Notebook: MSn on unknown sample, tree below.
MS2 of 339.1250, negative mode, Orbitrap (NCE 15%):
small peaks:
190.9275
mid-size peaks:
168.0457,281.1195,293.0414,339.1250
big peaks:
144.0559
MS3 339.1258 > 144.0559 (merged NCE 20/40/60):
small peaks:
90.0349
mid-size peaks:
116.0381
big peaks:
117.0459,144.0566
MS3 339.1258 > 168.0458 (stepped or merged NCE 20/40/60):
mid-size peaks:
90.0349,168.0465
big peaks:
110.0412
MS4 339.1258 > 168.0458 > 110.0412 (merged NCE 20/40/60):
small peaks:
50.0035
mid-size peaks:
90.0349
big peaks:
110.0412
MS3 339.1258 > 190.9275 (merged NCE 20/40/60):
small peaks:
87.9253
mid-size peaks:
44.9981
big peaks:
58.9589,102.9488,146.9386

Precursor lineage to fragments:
C18H16FN4O2- -(C10H10FNO2)-> C8H6N3-
Ion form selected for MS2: [M-H]-. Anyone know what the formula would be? C18H17FN4O2. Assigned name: 2-(4-fluorophenoxy)-N-{2-[4-(pyridin-4-yl)-1H-pyrazol-1-yl]ethyl}acetamide. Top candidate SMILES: c1cnccc1-c1cnn(CCNC(=O)COc2ccc(F)cc2)c1.
